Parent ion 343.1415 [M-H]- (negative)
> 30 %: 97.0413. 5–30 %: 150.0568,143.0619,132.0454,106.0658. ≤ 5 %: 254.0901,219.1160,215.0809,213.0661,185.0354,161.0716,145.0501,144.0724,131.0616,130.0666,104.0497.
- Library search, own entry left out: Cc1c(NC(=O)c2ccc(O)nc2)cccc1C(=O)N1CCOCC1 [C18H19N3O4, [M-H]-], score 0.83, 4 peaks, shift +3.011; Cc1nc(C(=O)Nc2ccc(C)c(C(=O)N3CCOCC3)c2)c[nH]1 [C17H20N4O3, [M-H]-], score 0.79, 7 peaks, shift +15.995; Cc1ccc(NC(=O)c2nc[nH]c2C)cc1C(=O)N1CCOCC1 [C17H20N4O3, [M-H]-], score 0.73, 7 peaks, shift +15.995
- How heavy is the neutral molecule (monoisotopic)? 344.1485
- Candidate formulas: C17H20N4O4 (+0.9 ppm), C18H16N8 (-3.0 ppm), C15H25N2O5P (-3.9 ppm), C16H23F2N2O2P (+6.6 ppm), C13H16N10O2 (+8.7 ppm); 62 CHNOPSFCl formulas within 10 ppm
- Which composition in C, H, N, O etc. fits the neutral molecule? C17H20N4O4
- Write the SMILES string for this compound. Cc1ccc(NC(=O)c2c[nH]c(=O)n2C)cc1C(=O)N1CCOCC1
- MS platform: Bruker timsTOF Pro 2
- Energy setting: 60 eV
- Collision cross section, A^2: 186.4
